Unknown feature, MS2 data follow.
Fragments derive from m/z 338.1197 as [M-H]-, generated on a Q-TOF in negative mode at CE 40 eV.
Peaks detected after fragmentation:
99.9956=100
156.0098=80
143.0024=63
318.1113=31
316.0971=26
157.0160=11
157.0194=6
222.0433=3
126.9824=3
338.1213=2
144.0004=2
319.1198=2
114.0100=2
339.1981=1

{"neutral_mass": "339.1262", "formula": "C15H19ClFN5O", "rdbe": "8", "smiles": "Cn1nccc1CN1CC(F)CC1CNC(=O)c1cc(Cl)c[nH]1"}
